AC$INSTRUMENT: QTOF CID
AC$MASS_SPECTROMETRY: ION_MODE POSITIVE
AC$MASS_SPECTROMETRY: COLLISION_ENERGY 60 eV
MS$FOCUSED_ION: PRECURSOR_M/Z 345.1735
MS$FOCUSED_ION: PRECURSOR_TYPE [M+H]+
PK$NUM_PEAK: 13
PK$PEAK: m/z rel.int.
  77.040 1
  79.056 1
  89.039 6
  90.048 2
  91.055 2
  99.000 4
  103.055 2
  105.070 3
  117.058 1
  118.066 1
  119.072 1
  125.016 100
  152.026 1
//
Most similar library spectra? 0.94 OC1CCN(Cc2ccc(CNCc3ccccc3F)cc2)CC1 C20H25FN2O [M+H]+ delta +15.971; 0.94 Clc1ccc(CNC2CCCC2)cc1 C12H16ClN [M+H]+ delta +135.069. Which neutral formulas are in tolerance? C10H28N6O3S2 (-0.6 ppm), C20H25ClN2O (+2.0 ppm), C13H22ClFN8 (+6.5 ppm); 53 CHNOPSFCl formulas within 10 ppm. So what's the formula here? C20H25ClN2O. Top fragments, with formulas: 125.016 C7H6Cl+; 105.070 C8H9+; 89.039 C7H5+. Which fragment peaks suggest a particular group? 125.016 = chlorobenzyl. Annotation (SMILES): OC1CCN(Cc2ccc(CNCc3ccccc3Cl)cc2)CC1.
